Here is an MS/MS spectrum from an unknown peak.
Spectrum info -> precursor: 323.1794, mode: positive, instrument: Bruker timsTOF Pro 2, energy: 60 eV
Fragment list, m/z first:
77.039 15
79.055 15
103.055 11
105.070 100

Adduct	[M+H]+
Fragments	105.070 C8H9+, 103.055 C8H7+, 79.055 C6H7+, 77.039 C6H5+
Formula	C17H26N2O2S
Rdbe	6
Groups	tertiary amine, benzene ring, piperidine
Smiles	Cc1cccc(CN2CCC(N3CCS(=O)(=O)CC3)CC2)c1
